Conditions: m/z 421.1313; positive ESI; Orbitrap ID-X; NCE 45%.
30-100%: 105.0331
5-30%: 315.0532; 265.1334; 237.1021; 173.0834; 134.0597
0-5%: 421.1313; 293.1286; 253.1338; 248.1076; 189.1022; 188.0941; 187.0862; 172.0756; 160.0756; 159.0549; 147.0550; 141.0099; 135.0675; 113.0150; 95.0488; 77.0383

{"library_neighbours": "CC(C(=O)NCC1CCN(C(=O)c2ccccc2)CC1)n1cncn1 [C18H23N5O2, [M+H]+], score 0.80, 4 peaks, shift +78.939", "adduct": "[M+H]+", "candidate_formulas": "C24H21ClN2O3 (-0.1 ppm), C15H14F6N8 (-1.3 ppm), C14H21FN6O6S (+3.1 ppm), C11H25FN6O6S2 (-4.9 ppm); 107 CHNOPSFCl formulas within 5 ppm", "formula": "C24H21ClN2O3", "fragments": "315.0532 C16H12ClN2O3+, 293.1286 C18H17N2O2+, 265.1334 C17H17N2O+, 237.1021 C15H13N2O+, 141.0099 C7H6ClO+, 134.0597 C8H8NO+, 105.0331 C7H5O+, 95.0488 C6H7O+", "groups": "amide, benzene ring, aryl chloride", "smiles": "O=C(COc1ccc(Cl)cc1)Nc1ccc2c(c1)N(C(=O)c1ccccc1)CCC2"}
